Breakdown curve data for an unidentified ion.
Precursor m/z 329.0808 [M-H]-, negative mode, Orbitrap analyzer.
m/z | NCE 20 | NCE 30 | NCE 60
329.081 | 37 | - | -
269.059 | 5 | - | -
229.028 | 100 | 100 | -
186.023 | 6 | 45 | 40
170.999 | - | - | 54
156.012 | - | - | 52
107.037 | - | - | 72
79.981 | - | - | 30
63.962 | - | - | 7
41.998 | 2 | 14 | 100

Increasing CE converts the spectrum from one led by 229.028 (C8H9N2O4S-) to one led by 41.998 (CNO-).
Major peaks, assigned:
229.028 C8H9N2O4S-, 186.023 C7H8NO3S-, 170.999 C6H5NO3S-, 156.012 C6H6NO2S-, 107.037 C6H5NO-, 79.981 H2NO2S-, 41.998 CNO-
Elemental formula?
C13H18N2O6S
Give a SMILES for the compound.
COc1ccc(S(=O)(=O)NC(C)(C)CC(=O)O)cc1C(N)=O
